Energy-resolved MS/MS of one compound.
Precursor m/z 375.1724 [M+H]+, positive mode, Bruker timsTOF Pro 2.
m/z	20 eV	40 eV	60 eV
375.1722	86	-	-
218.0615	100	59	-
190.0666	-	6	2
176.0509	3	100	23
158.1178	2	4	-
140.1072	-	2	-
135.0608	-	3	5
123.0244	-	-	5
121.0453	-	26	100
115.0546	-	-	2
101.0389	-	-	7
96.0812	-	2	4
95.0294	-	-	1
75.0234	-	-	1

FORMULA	C20H23FN2O4
SMILES	C(=O)(CCc1ncc(-c2ccc(F)cc2)o1)N1CCCC(CCC(=O)O)C1
